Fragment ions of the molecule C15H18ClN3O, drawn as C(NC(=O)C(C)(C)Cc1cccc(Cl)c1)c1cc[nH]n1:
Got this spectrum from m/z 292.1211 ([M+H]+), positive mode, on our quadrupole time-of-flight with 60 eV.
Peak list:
81.0451 8 C4H5N2+,
89.0393 15 C7H5+,
99.0004 6,
103.0550 6,
125.0162 100 C7H6Cl+
Ion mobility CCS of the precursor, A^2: 160.9
